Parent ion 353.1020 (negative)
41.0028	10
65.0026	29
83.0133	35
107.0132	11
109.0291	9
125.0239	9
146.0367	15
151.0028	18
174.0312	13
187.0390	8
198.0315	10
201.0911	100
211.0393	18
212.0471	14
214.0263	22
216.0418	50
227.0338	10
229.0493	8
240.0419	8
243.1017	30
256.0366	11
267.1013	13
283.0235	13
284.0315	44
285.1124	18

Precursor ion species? [M-H]-. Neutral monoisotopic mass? 354.1103. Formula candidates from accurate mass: C13H21ClF2N4OS (0.0 ppm), C13H20F6O2S (+1.3 ppm), C13H15FN6O5 (+1.4 ppm), C20H18O6 (-3.0 ppm), C10H19ClF4N4O3 (+3.1 ppm); 49 CHNOPSFCl formulas within 5 ppm. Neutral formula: C20H18O6. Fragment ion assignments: 284.0315 C15H8O6-, 283.0235 C15H7O6-, 256.0366 C14H8O5-, 240.0419 C14H8O4-, 151.0028 C7H3O4-, 109.0291 C6H5O2-, 107.0132 C6H3O2-. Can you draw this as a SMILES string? CC(C)=CCc1c(O)ccc(-c2coc3cc(O)cc(O)c3c2=O)c1O. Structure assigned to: Licoisoflavone A. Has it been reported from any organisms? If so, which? Lupinus albus, Sophora moorcroftiana, among others. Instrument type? Orbitrap ID-X. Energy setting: 60% (normalized).
